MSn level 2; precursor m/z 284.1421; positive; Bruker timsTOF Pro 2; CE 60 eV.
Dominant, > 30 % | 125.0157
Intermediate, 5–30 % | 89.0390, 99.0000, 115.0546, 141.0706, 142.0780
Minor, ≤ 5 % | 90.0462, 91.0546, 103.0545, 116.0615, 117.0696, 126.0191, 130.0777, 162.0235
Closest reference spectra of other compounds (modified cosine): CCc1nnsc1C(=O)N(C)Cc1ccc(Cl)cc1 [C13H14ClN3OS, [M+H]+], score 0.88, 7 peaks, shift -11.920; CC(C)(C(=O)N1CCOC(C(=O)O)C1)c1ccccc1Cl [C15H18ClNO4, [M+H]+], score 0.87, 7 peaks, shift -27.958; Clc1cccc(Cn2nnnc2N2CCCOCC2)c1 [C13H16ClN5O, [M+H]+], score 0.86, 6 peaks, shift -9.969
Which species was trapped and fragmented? [M+H]+
Monoisotopic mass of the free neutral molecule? 283.1339
Candidate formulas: C12H23ClFNO3 (-0.8 ppm), C15H22ClNO2 (+3.2 ppm), C13H18FN3O3 (+5.7 ppm), C7H19FN7O2P (+9.3 ppm); 23 CHNOPSFCl formulas within 10 ppm
Which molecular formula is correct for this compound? C15H22ClNO2
Which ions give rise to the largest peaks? 142.0780 C11H10+; 141.0706 C11H9+; 125.0157 C7H6Cl+; 115.0546 C9H7+; 91.0546 C7H7+; 89.0390 C7H5+
Diagnostic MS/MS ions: 125.0157 = chlorobenzyl, 91.0546 = benzyl/tropylium
Structure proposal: CC(CC(=O)NC(C)(C)CO)Cc1ccc(Cl)cc1
